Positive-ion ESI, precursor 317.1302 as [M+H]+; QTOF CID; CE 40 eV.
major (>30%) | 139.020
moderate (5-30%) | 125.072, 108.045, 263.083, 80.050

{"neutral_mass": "316.1223", "formula": "C17H17FN2O3", "fragments": "263.083 C13H12FN2O3+, 139.020 C7H4FO2+, 80.050 C5H6N+", "smiles": "O=C(NCc1ccnc(OCC2CC2)c1)c1ccc(O)cc1F"}
